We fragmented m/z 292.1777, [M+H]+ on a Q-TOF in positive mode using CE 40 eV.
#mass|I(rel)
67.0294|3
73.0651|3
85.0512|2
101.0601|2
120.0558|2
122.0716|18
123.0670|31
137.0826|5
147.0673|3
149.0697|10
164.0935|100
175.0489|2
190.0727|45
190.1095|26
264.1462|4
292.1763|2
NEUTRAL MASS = 291.1695
PRECURSOR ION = C14H22N5O2+
FRAGMENTS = 264.1462 C12H18N5O2+; 190.1095 C9H12N5+; 164.0935 C7H10N5+
NEUTRAL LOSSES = C2H4 (ethylene) to 264.1462
FORMULA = C14H21N5O2
RDBE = 7
GROUPS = ester, aniline nitrogen, pyrimidine
SMILES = CCOC(=O)C(C)C(C)Nc1cc(CC)nc2ncnn12
